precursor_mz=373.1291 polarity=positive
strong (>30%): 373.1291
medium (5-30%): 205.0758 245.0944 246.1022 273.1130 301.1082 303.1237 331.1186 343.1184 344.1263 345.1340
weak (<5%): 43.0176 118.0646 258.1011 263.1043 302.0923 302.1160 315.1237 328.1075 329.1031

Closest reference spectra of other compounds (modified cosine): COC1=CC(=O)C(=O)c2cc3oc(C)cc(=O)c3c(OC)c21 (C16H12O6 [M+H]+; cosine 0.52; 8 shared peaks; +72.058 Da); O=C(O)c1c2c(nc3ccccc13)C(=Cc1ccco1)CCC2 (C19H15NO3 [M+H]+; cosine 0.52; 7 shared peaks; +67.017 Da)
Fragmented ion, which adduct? [M+H]+
Formulas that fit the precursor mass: C21H16N4O3 (-1.1 ppm), C16H17ClN8O (+1.2 ppm), C18H17FN4O4 (-4.2 ppm); 58 CHNOPSFCl formulas within 5 ppm
What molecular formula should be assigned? C21H16N4O3
Tentative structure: CC(=O)c1oc2nc3c(c(C)nn3-c3ccccc3)c(-c3ccco3)c2c1N
Which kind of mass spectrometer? Orbitrap ID-X, MSn scans merged into one pseudo-MS2
Energy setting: stepped or merged NCE 20/40/45/60
